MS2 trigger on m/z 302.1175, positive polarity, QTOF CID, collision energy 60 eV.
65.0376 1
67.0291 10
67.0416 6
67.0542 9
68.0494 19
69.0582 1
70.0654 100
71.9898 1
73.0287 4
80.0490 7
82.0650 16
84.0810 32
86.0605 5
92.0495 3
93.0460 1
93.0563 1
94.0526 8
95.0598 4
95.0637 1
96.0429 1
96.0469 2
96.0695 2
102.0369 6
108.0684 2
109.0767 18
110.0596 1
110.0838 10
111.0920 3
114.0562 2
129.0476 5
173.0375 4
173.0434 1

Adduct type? [M+H]+. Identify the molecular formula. C12H19N3O4S. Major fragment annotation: 84.0810 C5H10N+, 70.0654 C4H8N+, 68.0494 C4H6N+. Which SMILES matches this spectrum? CC(C)c1ncc(S(=O)(=O)N(CCC(=O)O)C2CC2)[nH]1. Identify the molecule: 3-[N-cyclopropyl-2-(propan-2-yl)-1H-imidazole-4-sulfonamido]propanoic acid.
